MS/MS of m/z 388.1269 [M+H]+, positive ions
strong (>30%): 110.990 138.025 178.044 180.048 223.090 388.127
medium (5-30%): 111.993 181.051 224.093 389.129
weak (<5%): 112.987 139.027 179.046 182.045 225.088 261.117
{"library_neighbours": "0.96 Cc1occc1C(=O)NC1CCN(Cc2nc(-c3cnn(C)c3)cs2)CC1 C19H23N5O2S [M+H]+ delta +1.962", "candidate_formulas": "C18H21N5OS2 (+2.3 ppm), C13H23ClFN3O7 (-3.2 ppm), C10H22F4N3O6P (+3.6 ppm), C11H20ClF2N7O4 (-9.6 ppm); 128 CHNOPSFCl formulas within 10 ppm", "formula": "C18H21N5OS2", "fragments": "261.117 C13H17N4S+; 223.090 C11H15N2OS+; 180.048 C9H10NOS+; 178.044 C8H8N3S+; 138.025 C6H6N2S+; 110.990 C5H3OS+", "smiles": "c1sccc1C(=O)NC1CCN(Cc2nc(-c3cnn(C)c3)cs2)CC1", "instrument": "Bruker timsTOF Pro 2", "collision_energy": "20/40/60 eV combined", "ccs": "194.6"}
